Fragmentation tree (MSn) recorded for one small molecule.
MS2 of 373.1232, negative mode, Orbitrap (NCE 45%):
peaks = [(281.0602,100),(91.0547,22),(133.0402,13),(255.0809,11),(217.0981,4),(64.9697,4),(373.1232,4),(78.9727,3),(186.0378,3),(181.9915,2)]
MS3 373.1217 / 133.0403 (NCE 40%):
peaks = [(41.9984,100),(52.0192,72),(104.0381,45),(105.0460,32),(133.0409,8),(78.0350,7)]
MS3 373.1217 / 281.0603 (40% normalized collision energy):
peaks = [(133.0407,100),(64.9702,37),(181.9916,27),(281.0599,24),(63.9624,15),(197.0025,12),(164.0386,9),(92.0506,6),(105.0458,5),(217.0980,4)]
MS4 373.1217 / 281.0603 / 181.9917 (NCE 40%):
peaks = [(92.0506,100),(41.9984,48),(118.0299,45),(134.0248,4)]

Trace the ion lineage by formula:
C19H21N2O4S-, minus C7H8 gives C12H13N2O4S-, minus C5H9NO gives C7H4NO3S-
Which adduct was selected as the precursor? [M-H]-. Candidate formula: C19H22N2O4S. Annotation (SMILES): O=C(Cc1ccccc1)Nc1ccc(S(=O)(=O)NCC2CCCO2)cc1.
